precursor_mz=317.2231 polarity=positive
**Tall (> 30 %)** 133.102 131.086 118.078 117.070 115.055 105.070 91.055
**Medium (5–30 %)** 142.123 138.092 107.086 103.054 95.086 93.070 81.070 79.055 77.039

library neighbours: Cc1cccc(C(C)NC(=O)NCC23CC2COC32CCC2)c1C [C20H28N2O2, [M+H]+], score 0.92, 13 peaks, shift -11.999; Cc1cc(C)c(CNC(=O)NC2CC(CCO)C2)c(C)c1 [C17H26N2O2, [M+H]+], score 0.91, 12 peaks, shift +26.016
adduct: [M+H]+
candidate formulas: C19H28N2O2 (+2.4 ppm), C17H33O3P (-2.9 ppm), C12H25FN8O (+7.2 ppm), C16H29F5 (-9.9 ppm); 12 CHNOPSFCl formulas within 10 ppm
formula: C19H28N2O2
fragments: 133.102 C10H13+, 131.086 C10H11+, 117.070 C9H9+, 105.070 C8H9+, 91.055 C7H7+
groups: urea; benzene ring; pyrrolidine
smiles: Cc1ccc(C)c(C(C)NC(=O)N2CCC3(CCOCC3)C2)c1
name: N-[1-(2,5-dimethylphenyl)ethyl]-8-oxa-2-azaspiro[4.5]decane-2-carboxamide
instrument: Bruker timsTOF Pro 2
collision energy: 60 eV
ccs: 183.1
